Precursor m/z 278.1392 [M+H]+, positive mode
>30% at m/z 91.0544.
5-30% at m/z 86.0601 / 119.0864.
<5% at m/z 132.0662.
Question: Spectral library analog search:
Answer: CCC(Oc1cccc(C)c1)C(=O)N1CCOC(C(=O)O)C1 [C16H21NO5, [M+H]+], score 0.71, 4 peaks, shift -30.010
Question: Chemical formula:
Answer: C15H19NO4
Question: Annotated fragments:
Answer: 119.0864 C9H11+, 91.0544 C7H7+, 86.0601 C4H8NO+
Question: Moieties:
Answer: carboxylic acid, amide, benzene ring, morpholine
Question: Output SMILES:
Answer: CCC(C(=O)N1CCOCC1C(=O)O)c1ccccc1
Question: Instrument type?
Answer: Bruker timsTOF Pro 2
Question: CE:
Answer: 40 eV
Question: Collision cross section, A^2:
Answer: 160.4
